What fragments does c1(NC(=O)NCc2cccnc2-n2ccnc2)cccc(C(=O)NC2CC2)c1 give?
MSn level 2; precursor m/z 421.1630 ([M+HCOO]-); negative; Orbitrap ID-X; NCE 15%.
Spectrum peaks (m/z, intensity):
41.9981:3 CNO- | 67.0296:8 C3H3N2- | 175.0871:16 C10H11N2O- | 199.0618:92 C10H7N4O- | 307.1196:57 C17H15N4O2- | 375.1571:100 C20H19N6O2-
